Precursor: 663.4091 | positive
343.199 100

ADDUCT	[2M+Na]+
FORMULA	C18H28N2O3
FRAGMENTS	343.199 C18H28N2NaO3+
INSTRUMENT	Bruker timsTOF Pro 2
COLLISION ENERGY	stepped 20/40/60 eV
CCS	273.1
